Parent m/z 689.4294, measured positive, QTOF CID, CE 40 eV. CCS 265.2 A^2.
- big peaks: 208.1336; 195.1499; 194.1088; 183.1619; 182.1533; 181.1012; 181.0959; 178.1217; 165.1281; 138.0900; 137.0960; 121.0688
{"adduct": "[2M+H]+", "neutral_mass": "344.2100", "formula": "C20H28N2O3", "smiles": "CC(NC(=O)N1CC2(CCC2)C1C1CCOCC1)c1cccc(O)c1"}
